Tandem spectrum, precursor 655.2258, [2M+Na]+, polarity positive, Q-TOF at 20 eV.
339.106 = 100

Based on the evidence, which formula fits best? C15H16N4O4.
